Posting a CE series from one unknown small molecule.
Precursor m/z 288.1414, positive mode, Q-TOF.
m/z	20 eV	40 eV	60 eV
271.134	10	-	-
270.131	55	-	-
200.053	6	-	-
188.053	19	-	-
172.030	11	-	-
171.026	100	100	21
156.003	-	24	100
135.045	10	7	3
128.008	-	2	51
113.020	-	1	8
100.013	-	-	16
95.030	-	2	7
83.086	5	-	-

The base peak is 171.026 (C8H5F2O2+) when the collision energy is low and 156.003 (C7H2F2O2+) when it is high.
{"adduct": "[M+H]+", "fragments": "270.131 C14H18F2NO2+, 188.053 C8H8F2NO2+, 171.026 C8H5F2O2+, 156.003 C7H2F2O2+, 128.008 C6H2F2O+, 100.013 C5H2F2+", "formula": "C14H19F2NO3", "smiles": "COc1c(F)ccc(F)c1C(=O)NCCC(O)C(C)C"}
